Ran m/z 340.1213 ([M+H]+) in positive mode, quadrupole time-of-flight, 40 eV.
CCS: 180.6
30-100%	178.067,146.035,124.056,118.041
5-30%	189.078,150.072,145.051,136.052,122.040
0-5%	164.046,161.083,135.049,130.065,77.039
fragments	189.078 C9H9N4O+, 178.067 C10H9FNO+, 150.072 C9H9FN+, 146.035 C7H4N3O+, 145.051 C7H5N4+, 124.056 C7H7FN+, 122.040 C7H5FN+, 118.041 C6H4N3+
diagnostic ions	77.039 = phenyl
formula	C17H14FN5O2
groups	amide, lactam, benzene ring, pyridine, imidazole, aryl fluoride
smiles	O=C(NC1CCN(c2ccccc2F)C1=O)c1ccc2nc[nH]c2n1
